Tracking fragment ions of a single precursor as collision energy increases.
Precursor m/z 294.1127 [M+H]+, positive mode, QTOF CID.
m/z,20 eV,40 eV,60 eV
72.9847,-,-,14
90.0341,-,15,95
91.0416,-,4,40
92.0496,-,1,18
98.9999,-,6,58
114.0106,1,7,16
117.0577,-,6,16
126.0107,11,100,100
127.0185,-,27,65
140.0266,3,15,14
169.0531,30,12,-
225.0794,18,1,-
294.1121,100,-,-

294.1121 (C13H17ClN5O+) dominates at low energy and 126.0107 (C6H5ClN+) at high energy.
Question: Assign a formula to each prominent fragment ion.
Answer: 225.0794 C11H14ClN2O+, 169.0531 C8H10ClN2+, 140.0266 C7H7ClN+, 126.0107 C6H5ClN+, 117.0577 C8H7N+, 114.0106 C5H5ClN+, 92.0496 C6H6N+, 91.0416 C6H5N+
Question: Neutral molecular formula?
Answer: C13H16ClN5O
Question: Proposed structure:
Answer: Clc1cccnc1CN1CCOC(Cn2ccnn2)C1
